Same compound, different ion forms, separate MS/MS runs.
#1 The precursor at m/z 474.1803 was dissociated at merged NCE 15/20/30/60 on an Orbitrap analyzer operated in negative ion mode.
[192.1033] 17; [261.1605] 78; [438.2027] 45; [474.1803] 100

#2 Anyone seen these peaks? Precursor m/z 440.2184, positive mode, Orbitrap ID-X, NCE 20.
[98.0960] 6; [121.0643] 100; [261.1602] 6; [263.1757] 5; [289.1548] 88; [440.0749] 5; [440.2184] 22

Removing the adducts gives 439.2109 from 474.1803 as [M+Cl]-; 439.2111 from 440.2184 as [M+H]+.
Q: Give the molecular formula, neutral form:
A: C24H29N3O5
Q: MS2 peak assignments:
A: from the [M+H]+ precursor, 289.1548 C16H21N2O3+, 263.1757 C15H23N2O2+, 261.1602 C15H21N2O2+, 121.0643 C8H9O+, 98.0960 C6H12N+
Q: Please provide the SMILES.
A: COc1cccc(CNC(=O)C2(C)CCCN(C(=O)Nc3ccc4c(c3)OCCO4)C2)c1
Q: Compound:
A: N1-(2,3-DIHYDRO-1,4-BENZODIOXIN-6-YL)-N3-[(3-METHOXYPHENYL)METHYL]-3-METHYLPIPERIDINE-1,3-DICARBOXAMIDE
